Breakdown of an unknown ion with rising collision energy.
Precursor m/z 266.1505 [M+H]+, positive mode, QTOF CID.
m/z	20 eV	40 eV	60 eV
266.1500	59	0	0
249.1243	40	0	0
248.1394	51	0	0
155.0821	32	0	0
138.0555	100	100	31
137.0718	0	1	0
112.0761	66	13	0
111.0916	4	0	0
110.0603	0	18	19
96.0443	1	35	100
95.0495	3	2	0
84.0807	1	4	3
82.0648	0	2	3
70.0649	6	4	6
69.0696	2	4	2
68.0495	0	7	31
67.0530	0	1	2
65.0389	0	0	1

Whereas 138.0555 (C7H8NO2+) is the most intense fragment under gentle conditions, 96.0443 (C5H6NO+) prevails under harsh ones.
fragments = 249.1243 C13H17N2O3+; 248.1394 C13H18N3O2+; 155.0821 C7H11N2O2+; 138.0555 C7H8NO2+; 112.0761 C6H10NO+; 110.0603 C6H8NO+; 96.0443 C5H6NO+; 68.0495 C4H6N+
formula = C13H19N3O3
name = 2-ethyl-5-methyl-N-(2-methyl-6-oxopiperidin-3-yl)-1,3-oxazole-4-carboxamide
smiles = CCc1nc(C(=O)NC2CCC(=O)NC2C)c(C)o1
